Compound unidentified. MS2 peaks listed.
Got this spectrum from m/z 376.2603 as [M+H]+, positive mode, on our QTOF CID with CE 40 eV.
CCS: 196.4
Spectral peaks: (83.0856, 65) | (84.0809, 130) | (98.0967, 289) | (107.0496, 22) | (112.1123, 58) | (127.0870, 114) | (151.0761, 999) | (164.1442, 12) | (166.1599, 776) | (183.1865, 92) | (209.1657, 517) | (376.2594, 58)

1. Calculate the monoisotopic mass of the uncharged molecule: 375.2522
2. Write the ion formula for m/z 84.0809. C5H10N+
3. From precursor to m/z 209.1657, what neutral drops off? C9H13NO2
4. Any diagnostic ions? 107.0496 = hydroxybenzyl, 84.0809 = tetrahydropyridinium (piperidine type)
5. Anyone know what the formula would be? C21H33N3O3
6. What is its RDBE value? 7
7. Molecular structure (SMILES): COc1ccc(CNC(=O)NC2CCN(CC3CCCC3)CC2)cc1OC
